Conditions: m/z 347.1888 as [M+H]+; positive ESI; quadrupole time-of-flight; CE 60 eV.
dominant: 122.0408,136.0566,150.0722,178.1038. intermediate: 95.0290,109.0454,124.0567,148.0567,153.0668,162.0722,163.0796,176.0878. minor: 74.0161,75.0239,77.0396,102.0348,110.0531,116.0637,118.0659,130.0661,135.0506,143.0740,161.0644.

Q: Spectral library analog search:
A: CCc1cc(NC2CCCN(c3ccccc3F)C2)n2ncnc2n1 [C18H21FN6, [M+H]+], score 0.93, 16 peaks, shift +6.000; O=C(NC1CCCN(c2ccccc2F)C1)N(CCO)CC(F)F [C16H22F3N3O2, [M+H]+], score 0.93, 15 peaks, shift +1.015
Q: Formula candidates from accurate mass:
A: C18H23FN4O2 (+2.9 ppm), C14H28F2O7 (+3.5 ppm), C15H29F3O3S (+7.4 ppm), C9H27ClN8O4 (-8.2 ppm); 42 CHNOPSFCl formulas within 10 ppm
Q: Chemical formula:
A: C18H23FN4O2
Q: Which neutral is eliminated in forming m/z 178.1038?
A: C7H11N3O2
Q: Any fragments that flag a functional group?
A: 109.0454 = fluorobenzyl
Q: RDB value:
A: 9
Q: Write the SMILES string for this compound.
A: COCCn1ccc(C(=O)NC2CCCN(c3ccccc3F)C2)n1
